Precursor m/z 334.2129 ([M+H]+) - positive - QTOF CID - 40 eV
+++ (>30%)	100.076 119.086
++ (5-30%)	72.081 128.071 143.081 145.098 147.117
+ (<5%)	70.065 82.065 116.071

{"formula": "C18H27N3O3", "groups": "amide; urea; benzene ring; morpholine", "name": "(6R)-N4-[1-(3,5-dimethylphenyl)propan-2-yl]-6-methylmorpholine-2,4-dicarboxamide", "smiles": "O1C(C)CN(C(=O)NC(C)Cc2cc(C)cc(C)c2)CC1C(N)=O"}
